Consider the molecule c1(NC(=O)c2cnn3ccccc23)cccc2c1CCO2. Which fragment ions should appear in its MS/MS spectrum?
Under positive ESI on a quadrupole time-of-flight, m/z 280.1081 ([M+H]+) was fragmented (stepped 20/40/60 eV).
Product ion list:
- INTENSE, 30-100%: 145.040
- MODERATE, 5-30%: 90.034,117.045,119.061,280.109
- FAINT, 0-5%: 92.050
